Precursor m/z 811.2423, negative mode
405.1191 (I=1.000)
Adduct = [2M-H]-
Formula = C22H16F2N4O2
Rdbe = 16
Instrument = Bruker timsTOF Pro 2
Collision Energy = 20 eV
Ccs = 281.2
